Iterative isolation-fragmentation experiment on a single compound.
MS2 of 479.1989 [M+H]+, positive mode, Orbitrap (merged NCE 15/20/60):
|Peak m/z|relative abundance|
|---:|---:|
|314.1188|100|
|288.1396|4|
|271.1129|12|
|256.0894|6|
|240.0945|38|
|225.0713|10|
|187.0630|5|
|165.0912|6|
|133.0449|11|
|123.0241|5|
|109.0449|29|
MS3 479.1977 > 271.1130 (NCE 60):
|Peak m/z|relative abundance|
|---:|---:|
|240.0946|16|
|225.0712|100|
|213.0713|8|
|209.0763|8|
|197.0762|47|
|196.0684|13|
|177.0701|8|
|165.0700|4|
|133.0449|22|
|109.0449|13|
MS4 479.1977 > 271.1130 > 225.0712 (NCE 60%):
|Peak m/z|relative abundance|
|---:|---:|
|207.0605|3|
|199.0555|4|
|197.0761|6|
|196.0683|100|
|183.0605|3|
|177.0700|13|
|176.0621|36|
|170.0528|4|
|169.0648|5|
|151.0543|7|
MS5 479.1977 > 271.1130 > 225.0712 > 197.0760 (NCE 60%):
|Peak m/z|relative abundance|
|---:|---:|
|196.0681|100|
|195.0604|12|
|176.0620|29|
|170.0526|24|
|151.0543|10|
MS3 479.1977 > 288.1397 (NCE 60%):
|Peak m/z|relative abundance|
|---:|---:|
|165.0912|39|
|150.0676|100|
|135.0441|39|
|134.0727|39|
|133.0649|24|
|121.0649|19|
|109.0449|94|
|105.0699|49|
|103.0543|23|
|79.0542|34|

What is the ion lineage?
C27H28FN2O5+ -(C10H12N2O3)-> C17H16FO2+ -(C2H6O)-> C15H10FO+ -(CO)-> C14H10F+
C27H28FN2O5+ -(C10H9NO3)-> C17H19FNO2+
1. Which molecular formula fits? C27H27FN2O5
2. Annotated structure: COc1cc2c(cc1OC)C(c1ccc(F)cc1)N(C(=O)NC(Cc1ccccc1)C(=O)O)CC2
